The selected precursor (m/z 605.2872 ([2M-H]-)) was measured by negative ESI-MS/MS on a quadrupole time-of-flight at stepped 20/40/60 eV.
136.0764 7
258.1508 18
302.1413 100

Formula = C17H21NO4
Fragments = 302.1413 C17H20NO4-, 258.1508 C16H20NO2-, 136.0764 C8H10NO-
Smiles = COCc1cc(NC(=O)CC2=CCCCC2)cc(C(=O)O)c1
Name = 3-[2-(cyclohex-1-en-1-yl)acetamido]-5-(methoxymethyl)benzoic acid
